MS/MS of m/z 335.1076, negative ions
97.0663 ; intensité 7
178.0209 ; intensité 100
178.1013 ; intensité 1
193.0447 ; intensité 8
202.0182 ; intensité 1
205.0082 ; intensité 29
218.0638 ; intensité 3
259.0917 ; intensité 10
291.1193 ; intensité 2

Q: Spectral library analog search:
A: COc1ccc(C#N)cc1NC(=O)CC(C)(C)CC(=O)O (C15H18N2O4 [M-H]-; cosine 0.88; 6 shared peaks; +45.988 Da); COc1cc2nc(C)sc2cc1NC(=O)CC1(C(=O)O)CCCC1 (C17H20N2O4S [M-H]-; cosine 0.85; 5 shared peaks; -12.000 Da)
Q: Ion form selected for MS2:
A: [M-H]-
Q: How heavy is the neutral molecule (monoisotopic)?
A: 336.1144
Q: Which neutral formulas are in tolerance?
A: C16H20N2O4S (+1.5 ppm), C12H24F3O3PS (+3.8 ppm), C22H15F3 (+6.8 ppm), C12H22ClN4O3P (+9.1 ppm); 76 CHNOPSFCl formulas within 10 ppm
Q: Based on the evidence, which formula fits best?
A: C16H20N2O4S
Q: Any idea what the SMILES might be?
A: COc1cc2nc(C)sc2cc1NC(=O)CC(C)(C)CC(=O)O
Q: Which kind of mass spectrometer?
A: Bruker timsTOF Pro 2
Q: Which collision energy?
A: 40 eV
Q: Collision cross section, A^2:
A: 182.9
